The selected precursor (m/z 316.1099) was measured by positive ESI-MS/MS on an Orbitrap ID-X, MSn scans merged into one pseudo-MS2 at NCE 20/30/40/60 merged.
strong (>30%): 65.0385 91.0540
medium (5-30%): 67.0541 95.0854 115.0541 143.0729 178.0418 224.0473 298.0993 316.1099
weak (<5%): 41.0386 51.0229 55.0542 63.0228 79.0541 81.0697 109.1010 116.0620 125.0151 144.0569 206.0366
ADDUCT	[M+H]+
NEUTRAL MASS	315.1026
PRECURSOR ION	C18H19ClNO2+
FRAGMENTS	298.0993 C18H17ClNO+, 178.0418 C10H9ClN+, 143.0729 C10H9N+, 115.0541 C9H7+, 91.0540 C7H7+
NEUTRAL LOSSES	H2O (water) to 298.0993
DIAGNOSTIC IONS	91.0540 = benzyl/tropylium
FORMULA	C18H18ClNO2
RDBE	10
GROUPS	carboxylic acid, tertiary amine, benzene ring, pyrrolidine, aryl chloride
SMILES	O=C(O)C1CN(Cc2ccccc2)CC1c1ccc(Cl)cc1
